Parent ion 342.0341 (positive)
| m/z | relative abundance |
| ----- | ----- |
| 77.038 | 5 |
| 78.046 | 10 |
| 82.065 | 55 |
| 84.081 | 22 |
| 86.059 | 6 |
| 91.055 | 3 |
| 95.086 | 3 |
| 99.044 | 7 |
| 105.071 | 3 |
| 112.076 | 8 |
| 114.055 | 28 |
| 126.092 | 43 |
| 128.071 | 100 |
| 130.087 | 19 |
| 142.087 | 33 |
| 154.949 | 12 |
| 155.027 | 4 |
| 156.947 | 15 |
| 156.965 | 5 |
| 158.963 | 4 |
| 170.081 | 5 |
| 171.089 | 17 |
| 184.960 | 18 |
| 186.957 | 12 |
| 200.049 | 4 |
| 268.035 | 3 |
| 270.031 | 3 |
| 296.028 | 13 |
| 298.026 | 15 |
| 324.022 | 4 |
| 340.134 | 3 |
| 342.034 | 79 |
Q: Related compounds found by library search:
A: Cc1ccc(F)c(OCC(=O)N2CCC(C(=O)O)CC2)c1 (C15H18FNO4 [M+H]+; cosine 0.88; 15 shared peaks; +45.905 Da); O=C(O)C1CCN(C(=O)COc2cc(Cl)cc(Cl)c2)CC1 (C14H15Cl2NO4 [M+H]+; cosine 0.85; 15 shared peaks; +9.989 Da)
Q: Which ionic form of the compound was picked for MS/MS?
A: [M+H]+
Q: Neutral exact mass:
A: 341.0263
Q: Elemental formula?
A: C14H16BrNO4
Q: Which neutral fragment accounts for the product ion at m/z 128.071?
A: C8H7BrO2
Q: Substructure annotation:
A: carboxylic acid; amide; benzene ring; piperidine; aryl bromide
Q: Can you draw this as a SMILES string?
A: O=C(O)C1CCN(C(=O)COc2ccc(Br)cc2)CC1
Q: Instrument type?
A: Bruker timsTOF Pro 2
Q: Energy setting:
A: stepped 20/40/60 eV
Q: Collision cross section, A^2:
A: 174.9
